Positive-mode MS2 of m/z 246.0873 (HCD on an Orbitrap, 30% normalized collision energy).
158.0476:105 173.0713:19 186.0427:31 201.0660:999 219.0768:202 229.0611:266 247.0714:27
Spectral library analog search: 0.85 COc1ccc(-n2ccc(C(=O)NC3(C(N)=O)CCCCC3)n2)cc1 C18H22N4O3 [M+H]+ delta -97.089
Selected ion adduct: [M+H]+
Possible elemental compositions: C12H11N3O3 (-0.1 ppm), C8H15F3NO2P (+3.2 ppm), C9H12FN3O4 (-4.7 ppm); 9 CHNOPSFCl formulas within 5 ppm
Formula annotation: C12H11N3O3
Annotate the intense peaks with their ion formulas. 229.0611 C12H9N2O3+, 201.0660 C11H9N2O2+, 186.0427 C10H6N2O2+, 158.0476 C9H6N2O+
Rings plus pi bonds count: 9
Compound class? Organoheterocyclic compounds > Pyridines and derivatives > Bipyridines and oligopyridines
Can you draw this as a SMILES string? COc1cc(C(N)=O)nc(-c2ccccn2)c1O
Record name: Dipyrimicin B
